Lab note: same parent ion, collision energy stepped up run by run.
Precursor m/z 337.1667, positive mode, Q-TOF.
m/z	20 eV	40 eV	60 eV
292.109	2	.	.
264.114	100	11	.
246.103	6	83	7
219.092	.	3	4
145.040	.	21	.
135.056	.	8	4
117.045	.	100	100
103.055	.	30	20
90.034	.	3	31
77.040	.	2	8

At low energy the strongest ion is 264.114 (C16H14N3O+), but at high energy 117.045 (C7H5N2+) outgrows it.
Q: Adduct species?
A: [M+H]+
Q: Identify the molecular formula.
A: C19H20N4O2
Q: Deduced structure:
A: O=C(C(Cc1ccccc1)NC(=O)c1ccc(C#N)c(C)n1)N(C)C
